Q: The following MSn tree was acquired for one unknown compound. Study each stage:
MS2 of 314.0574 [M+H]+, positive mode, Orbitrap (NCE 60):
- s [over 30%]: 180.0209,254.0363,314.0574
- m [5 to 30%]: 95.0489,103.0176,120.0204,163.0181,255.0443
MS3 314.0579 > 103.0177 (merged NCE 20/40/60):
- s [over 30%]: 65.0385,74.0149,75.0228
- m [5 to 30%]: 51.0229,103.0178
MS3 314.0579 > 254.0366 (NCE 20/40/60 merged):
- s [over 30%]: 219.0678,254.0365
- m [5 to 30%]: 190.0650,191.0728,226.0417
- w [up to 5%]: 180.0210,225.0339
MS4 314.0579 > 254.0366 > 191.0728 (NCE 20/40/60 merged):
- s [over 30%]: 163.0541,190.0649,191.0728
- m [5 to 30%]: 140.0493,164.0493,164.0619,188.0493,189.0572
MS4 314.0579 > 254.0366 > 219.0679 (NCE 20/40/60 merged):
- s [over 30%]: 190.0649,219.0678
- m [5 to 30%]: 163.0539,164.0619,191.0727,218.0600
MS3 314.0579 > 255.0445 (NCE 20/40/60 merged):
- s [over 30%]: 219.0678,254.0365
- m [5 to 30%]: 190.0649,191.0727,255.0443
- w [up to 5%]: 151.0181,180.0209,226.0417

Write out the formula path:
C17H13ClNO3+ -(C10H10ClNO2)-> C7H3O+
C17H13ClNO3+ -(C2H4O2)-> C15H9ClNO+ -(CClO)-> C14H9N+
C17H13ClNO3+ -(C2H4O2)-> C15H9ClNO+ -(Cl)-> C15H9NO+
C17H13ClNO3+ -(C2H3O2)-> C15H10ClNO+
Q: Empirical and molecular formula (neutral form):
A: C17H12ClNO3
Q: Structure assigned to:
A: methyl 4-[(7-chloro-4-quinolinyl)oxy]benzoate
Q: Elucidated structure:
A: COC(=O)c1ccc(Oc2ccnc3cc(Cl)ccc23)cc1
